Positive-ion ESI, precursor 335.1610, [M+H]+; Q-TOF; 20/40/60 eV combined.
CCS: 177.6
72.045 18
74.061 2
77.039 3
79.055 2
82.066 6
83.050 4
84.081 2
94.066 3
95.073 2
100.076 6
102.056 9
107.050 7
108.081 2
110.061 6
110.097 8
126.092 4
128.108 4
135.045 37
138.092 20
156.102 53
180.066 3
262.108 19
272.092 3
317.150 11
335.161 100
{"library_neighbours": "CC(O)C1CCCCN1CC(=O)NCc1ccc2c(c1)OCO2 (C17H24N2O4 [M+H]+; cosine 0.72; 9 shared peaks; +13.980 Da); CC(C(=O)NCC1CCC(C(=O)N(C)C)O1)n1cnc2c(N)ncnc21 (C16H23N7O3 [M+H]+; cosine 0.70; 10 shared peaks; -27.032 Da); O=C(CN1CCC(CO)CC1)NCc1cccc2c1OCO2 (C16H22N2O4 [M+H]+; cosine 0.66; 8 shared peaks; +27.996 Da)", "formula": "C17H22N2O5", "fragments": "262.108 C14H16NO4+; 156.102 C8H14NO2+; 138.092 C8H12NO+; 135.045 C8H7O2+; 72.045 C3H6NO+", "smiles": "CN(C)C(=O)C1CCC(CNC(=O)C2COc3ccccc3O2)O1"}
